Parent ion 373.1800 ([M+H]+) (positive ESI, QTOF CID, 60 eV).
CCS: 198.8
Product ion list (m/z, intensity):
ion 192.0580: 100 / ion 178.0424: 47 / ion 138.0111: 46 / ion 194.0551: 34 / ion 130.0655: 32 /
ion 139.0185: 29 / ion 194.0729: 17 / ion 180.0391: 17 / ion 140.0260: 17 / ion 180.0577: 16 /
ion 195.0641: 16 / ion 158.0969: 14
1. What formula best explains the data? C20H25ClN4O
2. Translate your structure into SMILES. CN(C)Cc1ccc(C(=O)NC2CCCN(c3ccccc3Cl)C2)cn1
3. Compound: N-[1-(2-chlorophenyl)piperidin-3-yl]-6-[(dimethylamino)methyl]pyridine-3-carboxamide
